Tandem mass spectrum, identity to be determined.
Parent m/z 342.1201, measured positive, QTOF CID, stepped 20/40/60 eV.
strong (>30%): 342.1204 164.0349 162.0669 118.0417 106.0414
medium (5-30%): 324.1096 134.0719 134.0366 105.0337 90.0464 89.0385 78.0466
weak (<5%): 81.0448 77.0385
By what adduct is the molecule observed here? [M+H]+. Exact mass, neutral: 341.1124. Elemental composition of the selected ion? C16H16N5O4+. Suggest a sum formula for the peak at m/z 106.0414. C5H4N3+. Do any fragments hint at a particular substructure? 105.0337 = benzoyl, 77.0385 = phenyl. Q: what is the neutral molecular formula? C16H15N5O4. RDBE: 12. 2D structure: Cc1cc([N+](=O)[O-])ccc1C(=O)NCCc1nnc(-c2ccco2)[nH]1.
